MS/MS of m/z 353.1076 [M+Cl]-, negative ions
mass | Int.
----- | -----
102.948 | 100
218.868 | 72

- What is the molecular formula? C17H19FN2O3
- Which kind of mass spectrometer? Orbitrap ID-X
- Energy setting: stepped or merged NCE 15/20/60
